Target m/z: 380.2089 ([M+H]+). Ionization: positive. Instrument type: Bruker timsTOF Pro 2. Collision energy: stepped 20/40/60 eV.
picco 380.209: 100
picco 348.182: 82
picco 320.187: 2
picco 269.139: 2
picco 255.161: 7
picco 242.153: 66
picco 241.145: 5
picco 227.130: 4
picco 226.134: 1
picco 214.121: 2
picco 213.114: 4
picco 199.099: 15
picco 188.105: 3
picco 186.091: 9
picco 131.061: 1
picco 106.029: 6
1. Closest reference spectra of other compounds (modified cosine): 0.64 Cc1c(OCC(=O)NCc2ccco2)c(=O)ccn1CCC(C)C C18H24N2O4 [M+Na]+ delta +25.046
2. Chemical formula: C21H25N5O2
3. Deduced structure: COC(=O)c1cc(CNc2cc(-c3nnc4n3CCCCC4)ccc2C)c[nH]1
